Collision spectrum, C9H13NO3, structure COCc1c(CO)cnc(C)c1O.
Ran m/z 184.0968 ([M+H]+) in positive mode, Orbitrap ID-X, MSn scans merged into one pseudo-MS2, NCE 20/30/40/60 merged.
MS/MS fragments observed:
mz,intensity,formula
51.023,14,
65.038,10,
77.038,22,
79.054,15,
80.049,13,C5H6N+
81.057,6,C5H7N+
95.049,18,
106.065,9,C7H8N+
124.076,8,C7H10NO+
134.060,100,C8H8NO+
152.070,99,C8H10NO2+
184.097,11,C9H14NO3+
